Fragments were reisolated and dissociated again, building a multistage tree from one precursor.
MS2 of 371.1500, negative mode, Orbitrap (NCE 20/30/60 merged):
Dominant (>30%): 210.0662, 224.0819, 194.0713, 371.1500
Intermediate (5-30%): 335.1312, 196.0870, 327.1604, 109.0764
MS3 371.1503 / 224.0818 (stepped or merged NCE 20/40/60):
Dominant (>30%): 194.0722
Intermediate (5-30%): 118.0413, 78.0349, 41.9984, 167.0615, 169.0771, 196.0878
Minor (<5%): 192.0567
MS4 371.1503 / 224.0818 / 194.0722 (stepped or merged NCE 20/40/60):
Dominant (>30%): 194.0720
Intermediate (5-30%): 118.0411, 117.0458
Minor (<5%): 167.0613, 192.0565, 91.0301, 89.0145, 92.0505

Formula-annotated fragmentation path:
C22H19N4O2-, minus C9H9NO gives C13H10N3O-, minus CH2O gives C12H8N3-
So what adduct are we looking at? [M-H]-
Chemical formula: C22H20N4O2
Structure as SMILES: Cc1cccc(NC(=O)Cn2c(=O)n(-c3ccccc3)c3ncccc32)c1C
